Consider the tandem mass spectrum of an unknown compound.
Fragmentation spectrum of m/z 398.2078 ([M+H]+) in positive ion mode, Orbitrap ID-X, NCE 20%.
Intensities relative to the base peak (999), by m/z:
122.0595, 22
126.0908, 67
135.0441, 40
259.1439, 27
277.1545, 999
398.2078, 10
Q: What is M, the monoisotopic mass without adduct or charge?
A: 397.2002
Q: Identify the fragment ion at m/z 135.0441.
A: C8H7O2+
Q: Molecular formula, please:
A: C22H27N3O4
Q: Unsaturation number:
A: 11
Q: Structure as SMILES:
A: Cc1cc(C)c(C(=O)N2CCC(CC(=O)NCc3ccc4c(c3)OCO4)CC2)[nH]1
Q: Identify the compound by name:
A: N-[(2H-1,3-BENZODIOXOL-5-YL)METHYL]-2-[1-(3,5-DIMETHYL-1H-PYRROLE-2-CARBONYL)PIPERIDIN-4-YL]ACETAMIDE
